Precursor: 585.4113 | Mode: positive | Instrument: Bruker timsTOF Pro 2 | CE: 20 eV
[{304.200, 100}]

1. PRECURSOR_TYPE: [2M+Na]+
2. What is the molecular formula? C15H27N3O2
3. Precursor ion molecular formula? C30H54N6NaO4+
